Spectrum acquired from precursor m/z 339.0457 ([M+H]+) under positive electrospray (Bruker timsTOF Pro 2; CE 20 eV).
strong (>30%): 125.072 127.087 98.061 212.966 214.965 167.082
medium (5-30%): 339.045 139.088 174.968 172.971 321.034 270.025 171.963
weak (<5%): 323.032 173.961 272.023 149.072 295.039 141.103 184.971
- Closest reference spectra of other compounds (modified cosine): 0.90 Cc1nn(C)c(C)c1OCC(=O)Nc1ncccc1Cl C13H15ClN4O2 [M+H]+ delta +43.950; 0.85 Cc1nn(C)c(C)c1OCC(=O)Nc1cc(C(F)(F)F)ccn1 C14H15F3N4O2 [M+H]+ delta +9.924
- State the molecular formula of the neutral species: C13H15BrN4O2
- What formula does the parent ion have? C13H16BrN4O2+
- Key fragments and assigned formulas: 321.034 C13H14BrN4O+; 212.966 C7H6BrN2O+; 172.971 C5H6BrN2+; 171.963 C5H5BrN2+; 167.082 C8H11N2O2+; 139.088 C7H11N2O+; 127.087 C6H11N2O+; 125.072 C6H9N2O+
- Elucidated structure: Cc1nn(C)c(C)c1OCC(=O)Nc1ncccc1Br
